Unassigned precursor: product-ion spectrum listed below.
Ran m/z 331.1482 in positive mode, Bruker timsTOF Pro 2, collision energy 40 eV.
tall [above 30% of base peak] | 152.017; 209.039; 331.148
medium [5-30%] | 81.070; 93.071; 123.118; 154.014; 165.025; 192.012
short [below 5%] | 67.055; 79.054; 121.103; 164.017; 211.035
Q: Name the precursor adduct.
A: [M+H]+
Q: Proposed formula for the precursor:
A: C18H23N2O2S+
Q: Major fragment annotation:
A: 192.012 C9H6NO2S+; 152.017 C7H6NOS+; 81.070 C6H9+
Q: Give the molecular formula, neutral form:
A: C18H22N2O2S
Q: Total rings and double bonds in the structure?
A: 9
Q: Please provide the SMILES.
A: CC(NC(=O)Cn1ccc(=O)c2sccc21)C1CC2CCC1C2
